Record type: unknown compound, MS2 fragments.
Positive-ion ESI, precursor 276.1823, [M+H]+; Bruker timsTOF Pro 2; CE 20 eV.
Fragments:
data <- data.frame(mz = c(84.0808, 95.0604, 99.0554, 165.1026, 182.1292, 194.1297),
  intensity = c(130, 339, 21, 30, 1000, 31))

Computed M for [M+H]+: 276.1823 - 1.0073 = 275.1750
Neutral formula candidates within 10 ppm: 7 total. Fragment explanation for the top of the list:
C14H21N5O +1.5 ppm, 100%
C11H22FN5O2 -2.7 ppm, 98%
C12H26N3O2P -4.5 ppm, 98%
Candidate C14H21N5O preferred (+1.5 ppm, RDBE 7); candidates such as C11H22FN5O2 achieve the same coverage only with more heteroatom kinds.
The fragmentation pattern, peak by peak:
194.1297 C10H16N3O+, loss of C4H6N2
182.1292 C9H16N3O+, loss of C5H6N2
165.1026 C9H13N2O+, loss of C5H9N3
95.0604 C5H7N2+, loss of C9H15N3O
84.0808 C5H10N+, loss of C9H12N4O
Identity: (1S,2R)-N-[(3-methyl-1H-pyrazol-4-yl)methyl]-2-[(1-methyl-1H-pyrazol-4-yl)oxy]cyclopentan-1-amine, C14H21N5O, structure C1(NCc2c[nH]nc2C)CCCC1Oc1cnn(C)c1.
